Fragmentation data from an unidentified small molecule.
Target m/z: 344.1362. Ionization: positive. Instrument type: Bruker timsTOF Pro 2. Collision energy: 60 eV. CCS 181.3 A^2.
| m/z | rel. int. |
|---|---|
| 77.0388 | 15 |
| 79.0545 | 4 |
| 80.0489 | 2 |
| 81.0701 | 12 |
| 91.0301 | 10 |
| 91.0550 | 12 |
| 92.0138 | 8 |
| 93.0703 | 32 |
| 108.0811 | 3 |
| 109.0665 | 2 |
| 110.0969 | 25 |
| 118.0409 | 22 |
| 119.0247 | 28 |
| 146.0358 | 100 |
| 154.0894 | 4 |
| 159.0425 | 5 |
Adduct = [M+H]+
Formula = C16H17N5O4
Smiles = NC(=O)c1cnn2c(C(=O)N3CC4CCCC4(C(=O)O)C3)ccnc12
Name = (3aS,6aR)-2-{3-carbamoylpyrazolo[1,5-a]pyrimidine-7-carbonyl}-octahydrocyclopenta[c]pyrrole-3a-carboxylic acid
